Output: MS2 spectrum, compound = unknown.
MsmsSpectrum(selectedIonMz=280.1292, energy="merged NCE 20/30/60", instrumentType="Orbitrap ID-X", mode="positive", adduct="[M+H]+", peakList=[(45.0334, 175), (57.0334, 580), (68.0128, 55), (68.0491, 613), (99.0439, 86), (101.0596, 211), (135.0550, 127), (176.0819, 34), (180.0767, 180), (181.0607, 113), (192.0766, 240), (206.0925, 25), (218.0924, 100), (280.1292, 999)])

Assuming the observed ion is [M+H]+, M is 280.1292 - 1.0073 = 279.1219 Da.
Formula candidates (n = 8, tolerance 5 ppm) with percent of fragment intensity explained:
C13H17N3O4 +0.1 ppm, 100%
C8H18ClN7O2 +3.1 ppm, 88%
C10H18FN3O5 -4.0 ppm, 72%
Best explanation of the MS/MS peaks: C13H17N3O4 (+0.1 ppm, RDBE 7).
Observed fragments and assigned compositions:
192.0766 C9H10N3O2+, loss of C4H8O2
180.0767 C8H10N3O2+, loss of C5H8O2
135.0550 C7H7N2O+, loss of C6H11NO3
101.0596 C5H9O2+, loss of C8H9N3O2
68.0491 C4H6N+, loss of C9H12N2O4
57.0334 C3H5O+, loss of C10H13N3O3
45.0334 C2H5O+, loss of C11H13N3O3
Taken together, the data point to O=C(NCC1COCCO1)c1cc(=O)[nH]c(C2CC2)n1 (C13H17N3O4).
Stereochemistry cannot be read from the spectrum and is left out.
